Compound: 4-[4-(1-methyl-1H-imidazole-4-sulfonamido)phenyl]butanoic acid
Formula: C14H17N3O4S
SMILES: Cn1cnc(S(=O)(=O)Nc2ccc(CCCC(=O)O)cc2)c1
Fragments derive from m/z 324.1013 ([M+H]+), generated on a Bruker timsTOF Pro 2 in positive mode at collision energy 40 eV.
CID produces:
81.0452 22
82.0531 42
83.0607 27
91.0550 5
106.0656 100
115.0549 6
117.0576 6
118.0655 18
119.0733 22
132.0814 66
142.0657 5
145.0071 8
147.0228 32
160.0768 16
161.0840 43
306.0911 10
